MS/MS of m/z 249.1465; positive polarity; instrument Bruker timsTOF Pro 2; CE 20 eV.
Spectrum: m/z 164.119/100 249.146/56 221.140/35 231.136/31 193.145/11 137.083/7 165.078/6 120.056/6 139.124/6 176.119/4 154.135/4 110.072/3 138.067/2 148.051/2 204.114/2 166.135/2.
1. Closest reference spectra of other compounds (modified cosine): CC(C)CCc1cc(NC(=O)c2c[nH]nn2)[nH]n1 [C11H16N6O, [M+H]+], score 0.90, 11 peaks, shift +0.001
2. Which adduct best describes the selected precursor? [M+H]+
3. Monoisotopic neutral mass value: 248.1386
4. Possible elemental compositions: C11H16N6O (+2.7 ppm), C11H24N2S2 (+4.6 ppm), C16H18F2 (+6.3 ppm); 11 CHNOPSFCl formulas within 10 ppm
5. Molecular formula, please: C11H16N6O
6. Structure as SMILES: CC(C)(C)Cc1cc(NC(=O)c2c[nH]nn2)[nH]n1
7. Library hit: N-[3-(2,2-dimethylpropyl)-1H-pyrazol-5-yl]-1H-1,2,3-triazole-4-carboxamide
